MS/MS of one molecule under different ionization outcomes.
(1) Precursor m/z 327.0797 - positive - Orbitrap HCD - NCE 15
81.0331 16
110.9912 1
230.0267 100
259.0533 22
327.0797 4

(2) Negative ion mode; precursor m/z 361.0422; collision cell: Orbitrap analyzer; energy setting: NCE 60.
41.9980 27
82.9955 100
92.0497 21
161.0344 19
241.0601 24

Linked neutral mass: 326.0724 from 327.0797 as [M+H]+; 326.0728 from 361.0422 as [M+Cl]-
Formula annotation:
C17H14N2O3S
Which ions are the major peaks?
from the [M+Cl]- precursor, 82.9955 C4H3S-, 41.9980 CNO-
Resolved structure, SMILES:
O=C(NCc1ccco1)c1cccc(NC(=O)c2cccs2)c1
